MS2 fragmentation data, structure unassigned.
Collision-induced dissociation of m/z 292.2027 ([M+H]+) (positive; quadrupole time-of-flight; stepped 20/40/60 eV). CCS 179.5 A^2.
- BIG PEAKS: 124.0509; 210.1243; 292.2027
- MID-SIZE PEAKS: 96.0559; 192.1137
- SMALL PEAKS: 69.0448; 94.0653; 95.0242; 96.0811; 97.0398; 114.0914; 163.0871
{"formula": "C16H25N3O2", "groups": "alcohol; aniline nitrogen; piperidine", "smiles": "n1c(OCC2CCCC2)cncc1N1CCC(C)(O)CC1", "name": "1-[6-(cyclopentylmethoxy)pyrazin-2-yl]-4-methylpiperidin-4-ol"}
